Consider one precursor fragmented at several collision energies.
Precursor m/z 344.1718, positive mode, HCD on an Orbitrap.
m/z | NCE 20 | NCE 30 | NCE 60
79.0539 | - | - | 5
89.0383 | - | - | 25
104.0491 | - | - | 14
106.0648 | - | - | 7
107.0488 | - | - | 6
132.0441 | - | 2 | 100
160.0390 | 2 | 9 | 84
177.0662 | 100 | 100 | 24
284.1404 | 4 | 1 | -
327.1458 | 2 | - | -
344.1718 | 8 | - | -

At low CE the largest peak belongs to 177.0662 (C9H9N2O2+); by high CE, 132.0441 (C8H6NO+) is largest.
Q: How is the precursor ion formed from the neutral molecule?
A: [M+H]+
Q: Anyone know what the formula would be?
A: C17H21N5O3
Q: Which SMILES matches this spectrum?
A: Cc1noc(C2CCN(C(=O)c3ccc(CNC(N)=O)cc3)CC2)n1
